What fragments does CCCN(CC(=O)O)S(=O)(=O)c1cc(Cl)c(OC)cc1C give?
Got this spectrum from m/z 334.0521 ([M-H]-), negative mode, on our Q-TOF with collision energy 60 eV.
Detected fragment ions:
intense (>30%) at m/z 125.0161 [C7H6Cl-] 140.0030 [C2H6NO4S-].
moderate (5-30%) at m/z 64.9715 [HO2S-] 155.9987 168.0206 203.9644 [C7H5ClO3S-] 231.9860 [C8H7ClNO3S-].
faint (<5%) at m/z 119.0496 [C8H7O-] 197.0583.
